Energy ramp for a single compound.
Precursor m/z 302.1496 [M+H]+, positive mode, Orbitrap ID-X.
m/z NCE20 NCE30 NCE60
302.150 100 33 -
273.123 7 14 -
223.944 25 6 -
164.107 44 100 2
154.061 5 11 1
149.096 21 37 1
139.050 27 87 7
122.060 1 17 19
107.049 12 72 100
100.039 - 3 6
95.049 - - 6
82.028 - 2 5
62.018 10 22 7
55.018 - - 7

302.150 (C16H20N3O3+) dominates at low energy and 107.049 (C7H7O+) at high energy.
1. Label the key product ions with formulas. 164.107 C10H14NO+; 154.061 C6H8N3O2+; 149.096 C10H13O+; 139.050 C6H7N2O2+; 122.060 C7H8NO+; 107.049 C7H7O+
2. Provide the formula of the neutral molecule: C16H19N3O3
3. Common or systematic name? 2-METHOXY-N-[(4-PROPOXYPHENYL)METHYL]PYRIMIDINE-5-CARBOXAMIDE
4. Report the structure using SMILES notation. CCCOc1ccc(CNC(=O)c2cnc(OC)nc2)cc1
